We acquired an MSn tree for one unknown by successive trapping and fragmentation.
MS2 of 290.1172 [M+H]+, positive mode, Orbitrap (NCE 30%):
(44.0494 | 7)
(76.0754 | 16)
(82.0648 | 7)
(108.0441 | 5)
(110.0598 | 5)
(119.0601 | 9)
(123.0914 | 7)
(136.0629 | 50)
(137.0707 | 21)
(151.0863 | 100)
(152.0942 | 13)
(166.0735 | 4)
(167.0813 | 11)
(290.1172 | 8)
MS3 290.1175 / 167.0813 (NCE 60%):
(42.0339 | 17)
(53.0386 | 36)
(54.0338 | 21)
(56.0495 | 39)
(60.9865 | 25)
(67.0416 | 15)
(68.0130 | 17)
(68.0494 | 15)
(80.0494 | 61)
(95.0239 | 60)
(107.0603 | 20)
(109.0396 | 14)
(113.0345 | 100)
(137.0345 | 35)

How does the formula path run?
C11H20N3O4S+, minus C3H9NO2S gives C8H11N2O2+
1. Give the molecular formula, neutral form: C11H19N3O4S
2. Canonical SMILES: CCNS(=O)(=O)c1cc(OC)ncc1NCCOC
3. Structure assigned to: N-ethyl-2-methoxy-5-[(2-methoxyethyl)amino]pyridine-4-sulfonamide
